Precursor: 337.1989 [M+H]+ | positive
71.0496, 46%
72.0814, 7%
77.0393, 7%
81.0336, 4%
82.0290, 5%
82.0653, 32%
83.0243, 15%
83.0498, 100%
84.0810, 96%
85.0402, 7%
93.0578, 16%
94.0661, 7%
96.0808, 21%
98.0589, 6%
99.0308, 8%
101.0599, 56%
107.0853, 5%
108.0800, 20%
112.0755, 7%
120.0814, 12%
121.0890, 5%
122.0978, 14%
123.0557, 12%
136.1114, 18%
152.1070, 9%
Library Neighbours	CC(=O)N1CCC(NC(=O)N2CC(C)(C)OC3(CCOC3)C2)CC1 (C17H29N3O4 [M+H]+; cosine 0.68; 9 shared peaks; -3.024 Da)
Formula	C15H24N6O3
Smiles	CC1(C)CN(C(=O)NCc2nnnn2C2CC2)CC2(CCOC2)O1
Instrument	Bruker timsTOF Pro 2
Collision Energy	60 eV
Ccs	179.8
